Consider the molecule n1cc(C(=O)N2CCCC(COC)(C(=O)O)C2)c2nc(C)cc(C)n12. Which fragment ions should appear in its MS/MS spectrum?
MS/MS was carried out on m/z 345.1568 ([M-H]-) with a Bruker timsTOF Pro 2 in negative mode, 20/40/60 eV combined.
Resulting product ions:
Abundant [30-100%]:
146.072 [C8H8N3-]	269.141 [C15H17N4O-]	345.158 [C17H21N4O4-]
Less abundant [5-30%]:
129.046 [C8H5N2-]	145.065	172.052 [C9H6N3O-]	301.167 [C16H21N4O2-]
Low abundance [0-5%]:
172.098 [C8H14NO3-]
Ion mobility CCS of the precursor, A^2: 187.9
